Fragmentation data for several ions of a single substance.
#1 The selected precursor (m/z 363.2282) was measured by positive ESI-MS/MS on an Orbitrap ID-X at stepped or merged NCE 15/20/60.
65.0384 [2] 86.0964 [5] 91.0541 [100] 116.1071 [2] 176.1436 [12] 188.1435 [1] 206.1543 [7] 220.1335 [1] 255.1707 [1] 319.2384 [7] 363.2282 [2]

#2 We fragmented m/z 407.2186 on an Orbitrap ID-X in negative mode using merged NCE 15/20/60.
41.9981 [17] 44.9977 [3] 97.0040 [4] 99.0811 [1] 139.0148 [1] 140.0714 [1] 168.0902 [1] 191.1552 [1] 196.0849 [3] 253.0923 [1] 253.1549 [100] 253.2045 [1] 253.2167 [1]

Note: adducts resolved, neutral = 362.2209 from 363.2282 as [M+H]+, 362.2204 from 407.2186 as [M+HCOO]-.
Formula: C20H30N2O4. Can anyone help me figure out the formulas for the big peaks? from the [M+H]+ precursor, 319.2384 C19H31N2O2+, 206.1543 C13H20NO+, 176.1436 C12H18N+, 91.0541 C7H7+, 86.0964 C5H12N+. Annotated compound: Z-Ile-Leu-aldehyde. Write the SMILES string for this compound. CCC(C)C(NC(=O)OCc1ccccc1)C(=O)NC(C=O)CC(C)C.
